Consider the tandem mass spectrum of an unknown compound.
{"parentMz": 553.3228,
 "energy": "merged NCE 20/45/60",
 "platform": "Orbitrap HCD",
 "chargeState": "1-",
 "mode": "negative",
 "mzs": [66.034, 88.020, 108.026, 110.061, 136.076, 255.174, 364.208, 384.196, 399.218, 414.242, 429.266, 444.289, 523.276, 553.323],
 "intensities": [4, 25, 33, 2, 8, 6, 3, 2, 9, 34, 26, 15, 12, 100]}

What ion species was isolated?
[M-H]-
What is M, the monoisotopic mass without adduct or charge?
554.3320
Elemental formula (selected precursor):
C33H43F2N2O3-
Identify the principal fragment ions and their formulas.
429.266 C29H35NO2-, 414.242 C28H32NO2-, 108.026 C3H4F2NO-
Propose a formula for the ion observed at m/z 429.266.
C29H35NO2-
Going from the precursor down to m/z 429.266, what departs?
C4H8F2NO
Chemical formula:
C33H44F2N2O3
RDBE:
12
What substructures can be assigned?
amide; ketone; nitrile
Any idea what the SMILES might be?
CC1(C)CCC2(NC(=O)C(C)(F)F)CCC3(C)C(C(=O)C=C4C5(C)C=C(C#N)C(=O)C(C)(C)C5CCC43C)C2C1
Substance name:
Omaveloxolone
